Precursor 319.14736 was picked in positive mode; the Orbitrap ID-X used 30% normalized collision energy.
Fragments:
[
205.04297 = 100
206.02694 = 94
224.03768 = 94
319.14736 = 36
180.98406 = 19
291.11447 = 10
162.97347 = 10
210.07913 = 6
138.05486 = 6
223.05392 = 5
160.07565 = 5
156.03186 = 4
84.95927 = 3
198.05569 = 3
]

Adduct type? [M+H]+. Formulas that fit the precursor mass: C17H22N2O2S (-0.4 ppm), C11H21F3N2O5 (-0.5 ppm), C15H16F2N6 (-1.2 ppm), C13H25ClF2O4 (-2.7 ppm), C14H23FN2O3S (-4.0 ppm); 23 CHNOPSFCl formulas within 5 ppm. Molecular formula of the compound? C17H22N2O2S. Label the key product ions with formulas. 223.05392 C10H11N2O2S+, 206.02694 C10H8NO2S+, 205.04297 C10H9N2OS+. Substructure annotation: amide; pyridine; thiophene. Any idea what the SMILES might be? Cc1sc2ccn(C)c(=O)c2c1C(=O)NC1CCCCCC1. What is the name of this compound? N-CYCLOHEPTYL-2,5-DIMETHYL-4-OXO-4H,5H-THIENO[3,2-C]PYRIDINE-3-CARBOXAMIDE.
